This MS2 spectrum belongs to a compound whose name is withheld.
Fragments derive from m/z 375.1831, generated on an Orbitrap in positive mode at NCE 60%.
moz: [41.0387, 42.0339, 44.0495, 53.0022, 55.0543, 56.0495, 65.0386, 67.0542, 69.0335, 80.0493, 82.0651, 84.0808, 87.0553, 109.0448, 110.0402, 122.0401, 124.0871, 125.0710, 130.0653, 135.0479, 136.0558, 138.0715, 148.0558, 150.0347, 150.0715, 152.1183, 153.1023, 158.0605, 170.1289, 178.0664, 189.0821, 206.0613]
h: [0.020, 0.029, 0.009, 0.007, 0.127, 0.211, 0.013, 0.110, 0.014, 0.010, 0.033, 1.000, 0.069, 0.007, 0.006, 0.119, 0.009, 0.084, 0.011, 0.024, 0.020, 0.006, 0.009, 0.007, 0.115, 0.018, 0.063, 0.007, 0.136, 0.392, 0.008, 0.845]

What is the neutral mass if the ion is [M+H]+? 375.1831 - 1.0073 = 374.1758 Da.
37 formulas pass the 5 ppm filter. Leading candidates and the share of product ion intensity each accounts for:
C12H23FN10OS -0.8 ppm, 100%
C19H23FN4O3 +1.1 ppm, 100%
C14H24ClFN8O +3.4 ppm, 100%
Parsimony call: C19H23FN4O3 (+1.1 ppm, RDBE 10) beats C12H23FN10OS, which covers the fragments equally but needs more heteroatom kinds.
Fragment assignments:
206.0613 C11H9FNO2+, loss of C8H15N3O
178.0664 C10H9FNO+, loss of C9H15N3O2
170.1289 C8H16N3O+, loss of C11H8FNO2
84.0808 C5H10N+, loss of C14H14FN3O3; tetrahydropyridinium (piperidine type)
56.0495 C3H6N+, loss of C16H18FN3O3
The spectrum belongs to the C19H23FN4O3 compound O=C(C1CCN(c2ccc(F)cc2)C1=O)N1CCC(N2CCNC2=O)CC1.
